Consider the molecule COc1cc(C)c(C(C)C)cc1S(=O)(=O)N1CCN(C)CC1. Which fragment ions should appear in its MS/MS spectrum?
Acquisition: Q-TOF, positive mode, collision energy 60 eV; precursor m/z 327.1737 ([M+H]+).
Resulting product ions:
large [above 30% of base peak]	105.0699 [C8H9+], 133.0653
medium [5-30%]	70.0652 [C4H8N+], 77.0385 [C6H5+], 79.0544, 91.0543 [C7H7+], 93.0698 [C7H9+], 99.0916 [C5H11N2+], 103.0543 [C8H7+], 115.0543, 117.0699 [C9H9+], 121.0653 [C8H9O+], 136.0882, 149.0959 [C10H13O+]
small [below 5%]	84.0685 [C4H8N2+], 118.0779 [C9H10+]
